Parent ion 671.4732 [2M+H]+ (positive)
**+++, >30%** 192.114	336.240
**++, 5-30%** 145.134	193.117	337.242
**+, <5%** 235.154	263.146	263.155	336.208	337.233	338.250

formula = C17H29N5O2
fragments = 336.240 C17H30N5O2+, 235.154 C12H19N4O+, 192.114 C10H14N3O+, 145.134 C7H17N2O+
smiles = CCC(C)NC(=O)C(C)NC(=O)Nc1ccc(N(CC)CC)nc1
name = N-(butan-2-yl)-2-({[6-(diethylamino)pyridin-3-yl]carbamoyl}amino)propanamide
instrument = Bruker timsTOF Pro 2
collision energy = 40 eV
